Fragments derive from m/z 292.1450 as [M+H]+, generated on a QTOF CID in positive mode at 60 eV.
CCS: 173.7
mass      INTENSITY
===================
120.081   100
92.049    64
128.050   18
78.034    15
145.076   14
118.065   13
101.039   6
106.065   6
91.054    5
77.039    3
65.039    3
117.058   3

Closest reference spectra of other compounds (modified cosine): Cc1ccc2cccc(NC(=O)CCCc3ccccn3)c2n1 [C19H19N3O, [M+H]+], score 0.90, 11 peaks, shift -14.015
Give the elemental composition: C18H17N3O
What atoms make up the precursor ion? C18H18N3O+
List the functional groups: amide, benzene ring, pyridine
Compound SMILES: O=C(CCCc1ccccn1)Nc1cnc2ccccc2c1
